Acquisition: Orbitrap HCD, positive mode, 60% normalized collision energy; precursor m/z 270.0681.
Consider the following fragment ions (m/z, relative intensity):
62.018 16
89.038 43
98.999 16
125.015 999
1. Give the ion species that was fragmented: [M+H]+
2. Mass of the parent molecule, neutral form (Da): 269.0607
3. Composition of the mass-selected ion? C16H13ClNO+
4. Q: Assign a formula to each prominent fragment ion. 125.015 C7H6Cl+, 89.038 C7H5+
5. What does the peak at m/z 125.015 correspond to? C7H6Cl+
6. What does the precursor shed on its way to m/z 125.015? C9H7NO
7. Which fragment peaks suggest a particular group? 125.015 = chlorobenzyl
8. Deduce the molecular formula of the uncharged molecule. C16H12ClNO
9. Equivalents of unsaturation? 11
10. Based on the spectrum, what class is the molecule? Indoles and derivatives / N-alkylindoles
11. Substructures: aldehyde, benzene ring, indole, aryl chloride
12. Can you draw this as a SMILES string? O=Cc1cn(Cc2ccc(Cl)cc2)c2ccccc12
13. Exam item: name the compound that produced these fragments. Oncrasin-1
